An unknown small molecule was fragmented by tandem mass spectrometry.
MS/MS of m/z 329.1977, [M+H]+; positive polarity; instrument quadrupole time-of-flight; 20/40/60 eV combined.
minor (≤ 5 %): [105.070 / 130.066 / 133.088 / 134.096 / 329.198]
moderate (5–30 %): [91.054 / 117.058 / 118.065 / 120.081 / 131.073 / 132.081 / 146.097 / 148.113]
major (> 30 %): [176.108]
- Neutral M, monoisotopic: 328.1899
- Give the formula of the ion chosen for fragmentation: C18H25N4O2+
- Peak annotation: 176.108 C11H14NO+, 148.113 C10H14N+, 146.097 C10H12N+, 131.073 C9H9N+, 120.081 C8H10N+, 118.065 C8H8N+, 117.058 C8H7N+, 91.054 C7H7+
- Loss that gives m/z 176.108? C7H11N3O
- Which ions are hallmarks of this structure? 91.054 = benzyl/tropylium
- Molecular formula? C18H24N4O2
- Calc. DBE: 9
- Annotated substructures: alcohol; secondary amine; aniline nitrogen; benzene ring; morpholine; pyrazole
- What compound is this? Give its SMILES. C1C(O)C(n2cccn2)C1NCc1ccccc1N1CCOCC1
